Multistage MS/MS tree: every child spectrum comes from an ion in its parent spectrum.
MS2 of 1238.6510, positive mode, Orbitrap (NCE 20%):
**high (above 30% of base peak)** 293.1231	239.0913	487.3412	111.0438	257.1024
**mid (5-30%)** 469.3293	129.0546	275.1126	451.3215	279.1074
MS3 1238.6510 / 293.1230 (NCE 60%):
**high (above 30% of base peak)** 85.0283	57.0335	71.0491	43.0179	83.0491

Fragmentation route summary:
C59H100NO26+, minus C47H79NO18 gives C12H21O8+
{"adduct": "[M+NH4]+", "formula": "C59H96O26", "class": "Prenol lipids / Terpene glycosides", "np_class": "Terpenoids; Triterpenoids", "smiles": "C1(C)(C)CCC2(C(=O)OC3OC(C)C(O)C(O)C3OC3OC(C)C(OC4OCC(O)C(OC5OC(C)C(O)C(O)C5O)C4O)C(O)C3O)C(O)CC3(C)C(=CCC4C5(C)CC(O)C(OC6OC(C)C(O)C(O)C6O)C(C)(CO)C5CCC43C)C2C1", "reported_from": "Bellis perennis, Aster bellidiastrum"}
